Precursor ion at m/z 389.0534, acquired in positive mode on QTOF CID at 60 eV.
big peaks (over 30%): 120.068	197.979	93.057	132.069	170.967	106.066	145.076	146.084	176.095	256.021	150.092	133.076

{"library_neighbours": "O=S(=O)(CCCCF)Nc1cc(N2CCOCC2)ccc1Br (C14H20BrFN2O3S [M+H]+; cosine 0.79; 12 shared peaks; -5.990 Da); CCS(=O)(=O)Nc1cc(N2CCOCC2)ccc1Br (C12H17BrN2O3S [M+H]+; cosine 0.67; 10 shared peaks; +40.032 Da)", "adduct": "[M+H]+", "neutral_mass": "388.0456", "formula": "C15H21BrN2O3S", "fragments": "256.021 C10H13BrN2O+; 197.979 C7H7BrN2+; 176.095 C10H12N2O+; 146.084 C9H10N2+; 145.076 C9H9N2+", "smiles": "C=CCCCS(=O)(=O)Nc1cc(N2CCOCC2)ccc1Br"}
